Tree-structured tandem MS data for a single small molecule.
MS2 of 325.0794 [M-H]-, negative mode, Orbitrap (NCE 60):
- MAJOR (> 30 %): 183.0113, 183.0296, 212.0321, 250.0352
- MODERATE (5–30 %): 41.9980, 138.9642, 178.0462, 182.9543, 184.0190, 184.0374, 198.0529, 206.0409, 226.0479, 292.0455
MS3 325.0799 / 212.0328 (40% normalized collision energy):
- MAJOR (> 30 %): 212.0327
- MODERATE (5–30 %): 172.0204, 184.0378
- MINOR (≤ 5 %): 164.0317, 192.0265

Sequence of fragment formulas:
C15H12F3N2O3-, minus C5H7NO2 gives C10H5F3NO-
formula	C15H13F3N2O3
smiles	CC1(O)CN(C(=O)c2cc3ccc(C(F)(F)F)cc3[nH]c2=O)C1
